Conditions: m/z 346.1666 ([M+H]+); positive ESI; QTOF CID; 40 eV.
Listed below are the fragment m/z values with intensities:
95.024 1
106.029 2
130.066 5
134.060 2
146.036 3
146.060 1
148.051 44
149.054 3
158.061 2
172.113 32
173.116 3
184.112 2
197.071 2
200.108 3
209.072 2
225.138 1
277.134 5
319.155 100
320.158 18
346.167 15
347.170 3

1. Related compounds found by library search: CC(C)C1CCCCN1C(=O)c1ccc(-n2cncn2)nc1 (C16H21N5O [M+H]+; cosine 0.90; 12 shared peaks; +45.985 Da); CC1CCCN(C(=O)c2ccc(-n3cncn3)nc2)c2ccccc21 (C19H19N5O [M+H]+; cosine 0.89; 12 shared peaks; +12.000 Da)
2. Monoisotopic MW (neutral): 345.1590
3. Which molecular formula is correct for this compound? C20H19N5O
4. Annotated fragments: 277.134 C18H17N2O+, 172.113 C12H14N+, 130.066 C9H8N+
5. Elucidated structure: C1N(C(=O)c2ccc(-n3cncn3)nc2)c2ccccc2C12CCCC2
